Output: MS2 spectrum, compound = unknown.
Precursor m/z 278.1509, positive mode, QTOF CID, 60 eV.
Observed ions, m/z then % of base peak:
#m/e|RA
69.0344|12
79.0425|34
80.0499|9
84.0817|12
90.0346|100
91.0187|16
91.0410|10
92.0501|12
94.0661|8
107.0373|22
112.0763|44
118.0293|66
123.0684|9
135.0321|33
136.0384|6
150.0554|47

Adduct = [M+H]+
Formula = C14H19N3O3
Smiles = COc1ccc(CC(=O)NCCN2CCCC2=O)nc1
Name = 2-(5-methoxypyridin-2-yl)-N-[2-(2-oxopyrrolidin-1-yl)ethyl]acetamide
